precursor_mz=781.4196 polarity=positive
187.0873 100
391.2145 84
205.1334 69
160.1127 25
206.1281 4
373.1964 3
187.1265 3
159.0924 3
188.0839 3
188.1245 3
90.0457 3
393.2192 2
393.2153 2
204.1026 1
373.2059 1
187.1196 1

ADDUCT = [2M+H]+
FORMULA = C23H26N4O2
PRECURSOR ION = C46H53N8O4+
SMILES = Cc1ccc(N2CCCC(NC(=O)CCc3nc4c(C)cccc4[nH]3)C2=O)cc1
INSTRUMENT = Bruker timsTOF Pro 2
COLLISION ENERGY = 60 eV
CCS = 275.0
